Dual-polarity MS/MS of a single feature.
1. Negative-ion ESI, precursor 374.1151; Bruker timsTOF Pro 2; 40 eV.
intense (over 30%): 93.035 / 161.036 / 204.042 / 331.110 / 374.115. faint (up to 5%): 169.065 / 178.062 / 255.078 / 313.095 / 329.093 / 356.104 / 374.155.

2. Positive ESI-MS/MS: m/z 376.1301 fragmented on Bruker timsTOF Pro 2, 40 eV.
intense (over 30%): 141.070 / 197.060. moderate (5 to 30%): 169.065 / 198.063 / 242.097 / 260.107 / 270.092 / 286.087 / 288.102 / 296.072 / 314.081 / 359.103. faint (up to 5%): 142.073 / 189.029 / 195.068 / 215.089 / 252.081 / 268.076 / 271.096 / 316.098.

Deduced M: 375.1224 from 374.1151 as [M-H]-, 375.1228 from 376.1301 as [M+H]+.
- What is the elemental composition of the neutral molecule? C21H17N3O4
- Annotate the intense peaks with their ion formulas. from the [M-H]- precursor, 356.104 C21H14N3O3-; 331.110 C20H15N2O3-; 204.042 C9H6N3O3-; 161.036 C8H5N2O2-; 93.035 C6H5O-
- Proposed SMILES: c1ccc(Oc2cccc(C(=O)Nc3cc(C(N)=O)cc(C(N)=O)c3)c2)cc1
